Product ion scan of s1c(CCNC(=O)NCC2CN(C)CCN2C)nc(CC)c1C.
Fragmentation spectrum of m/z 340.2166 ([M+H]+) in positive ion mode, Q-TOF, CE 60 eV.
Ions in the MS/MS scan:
112.1001:100 154.0690:74 84.0810:72 170.1294:57 97.0766:52 142.0692:49 141.0616:48 82.0656:46 113.0719:37 139.0460:33 125.1084:30 70.0654:29
